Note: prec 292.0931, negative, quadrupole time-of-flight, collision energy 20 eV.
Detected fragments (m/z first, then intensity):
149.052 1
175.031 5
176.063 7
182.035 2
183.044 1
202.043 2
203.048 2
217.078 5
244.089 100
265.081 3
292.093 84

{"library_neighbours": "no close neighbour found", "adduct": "[M-H]-", "formula": "C14H16FN3OS", "neutral_losses": "CH4S (methanethiol) to 244.089", "name": "N-[1-(2-fluorophenyl)-1H-pyrazol-4-yl]-3-(methylsulfanyl)butanamide", "smiles": "CSC(C)CC(=O)Nc1cnn(-c2ccccc2F)c1"}
